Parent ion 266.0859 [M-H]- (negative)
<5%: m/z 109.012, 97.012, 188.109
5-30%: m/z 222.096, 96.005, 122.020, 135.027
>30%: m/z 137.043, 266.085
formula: C13H17NO3S
fragments: 222.096 C12H16NOS-, 137.043 C8H9S-, 96.005 C5H4S-
groups: carboxylic acid, lactam, thiophene
smiles: Cc1ccc(C2C(C(=O)O)CC(=O)N2C(C)C)s1
name: 2-(5-methylthiophen-2-yl)-5-oxo-1-(propan-2-yl)pyrrolidine-3-carboxylic acid
instrument: Bruker timsTOF Pro 2
collision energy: 20/40/60 eV combined
ccs: 166.4
